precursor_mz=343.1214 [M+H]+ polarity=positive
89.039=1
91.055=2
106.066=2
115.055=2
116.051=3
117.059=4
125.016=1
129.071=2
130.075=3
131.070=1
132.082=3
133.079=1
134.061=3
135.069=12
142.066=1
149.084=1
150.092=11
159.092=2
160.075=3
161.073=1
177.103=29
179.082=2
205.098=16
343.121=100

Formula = C19H19ClN2O2
Fragments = 205.098 C11H13N2O2+; 177.103 C10H13N2O+; 160.075 C10H10NO+; 117.059 C8H7N+
Groups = amide, benzene ring, pyridine, aryl chloride
Smiles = O=C(NC1CC(c2ccc(Cl)cc2)C1)c1cc(C2CC2)[nH]c(=O)c1
Instrument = Bruker timsTOF Pro 2
Collision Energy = stepped 20/40/60 eV
Ccs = 199.2
